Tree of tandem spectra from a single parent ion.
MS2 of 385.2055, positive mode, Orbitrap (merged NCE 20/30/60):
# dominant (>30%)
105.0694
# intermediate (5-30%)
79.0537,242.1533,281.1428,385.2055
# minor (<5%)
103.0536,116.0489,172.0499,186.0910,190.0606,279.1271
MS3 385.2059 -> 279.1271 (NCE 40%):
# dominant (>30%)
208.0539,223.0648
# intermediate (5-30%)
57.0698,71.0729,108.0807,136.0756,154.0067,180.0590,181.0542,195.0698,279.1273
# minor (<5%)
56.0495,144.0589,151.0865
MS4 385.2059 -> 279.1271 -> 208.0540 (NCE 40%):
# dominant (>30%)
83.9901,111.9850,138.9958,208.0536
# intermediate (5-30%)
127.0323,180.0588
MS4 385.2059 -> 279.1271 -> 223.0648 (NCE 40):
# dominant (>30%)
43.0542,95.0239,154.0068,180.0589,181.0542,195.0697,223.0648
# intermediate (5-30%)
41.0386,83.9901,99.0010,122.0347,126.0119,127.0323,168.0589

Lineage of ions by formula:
C21H29N4OS+ -(C8H10)-> C13H19N4OS+ -(C4H9N)-> C9H10N3OS+
C21H29N4OS+ -(C8H10)-> C13H19N4OS+ -(C4H8)-> C9H11N4OS+
adduct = [M+H]+
formula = C21H28N4OS
smiles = Cc1ccc(CN(Cc2cc(=O)n3nc(C(C)C)sc3n2)CC(C)C)cc1
